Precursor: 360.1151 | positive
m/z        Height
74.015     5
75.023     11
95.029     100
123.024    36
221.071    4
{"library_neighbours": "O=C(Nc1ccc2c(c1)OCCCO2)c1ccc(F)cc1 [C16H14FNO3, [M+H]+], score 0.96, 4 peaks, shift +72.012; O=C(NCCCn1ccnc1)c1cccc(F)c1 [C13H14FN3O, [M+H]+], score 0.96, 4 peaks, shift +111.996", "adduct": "[M+H]+", "candidate_formulas": "C22H18NO2P (+0.9 ppm), C21H14FN3O2 (+2.3 ppm), C9H23ClN7O2PS (+5.1 ppm); 95 CHNOPSFCl formulas within 10 ppm", "formula": "C21H14FN3O2", "groups": "amide; benzene ring; aryl fluoride", "smiles": "O=C(Nc1ccccc1-c1nc2ccccc2[nH]c1=O)c1cccc(F)c1", "instrument": "Bruker timsTOF Pro 2", "collision_energy": "60 eV", "ccs": "182.3"}
